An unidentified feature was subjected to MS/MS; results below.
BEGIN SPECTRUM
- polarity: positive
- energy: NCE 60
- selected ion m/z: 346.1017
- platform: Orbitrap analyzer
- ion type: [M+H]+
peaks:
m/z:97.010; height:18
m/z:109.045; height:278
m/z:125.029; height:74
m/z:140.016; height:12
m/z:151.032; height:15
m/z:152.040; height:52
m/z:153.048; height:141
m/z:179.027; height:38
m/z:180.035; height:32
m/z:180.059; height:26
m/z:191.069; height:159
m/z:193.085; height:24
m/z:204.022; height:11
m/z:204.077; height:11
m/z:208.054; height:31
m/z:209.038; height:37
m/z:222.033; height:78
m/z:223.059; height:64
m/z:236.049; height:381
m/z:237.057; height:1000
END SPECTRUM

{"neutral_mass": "345.0947", "precursor_ion": "C17H17FN3O2S+", "formula": "C17H16FN3O2S", "smiles": "c1(F)ccccc1CSc1c(C)cnc2c1c(=O)n(C)c(=O)n2C"}
